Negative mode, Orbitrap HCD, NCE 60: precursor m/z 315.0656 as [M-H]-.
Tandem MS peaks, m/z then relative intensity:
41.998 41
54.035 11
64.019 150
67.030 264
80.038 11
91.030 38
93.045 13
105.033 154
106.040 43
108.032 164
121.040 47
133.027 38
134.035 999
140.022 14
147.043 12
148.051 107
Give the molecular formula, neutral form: C15H13ClN4O2. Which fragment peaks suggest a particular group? 41.998 = cyanate. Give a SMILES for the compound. O=C(Cn1ccn2nccc2c1=O)NCc1ccc(Cl)cc1.
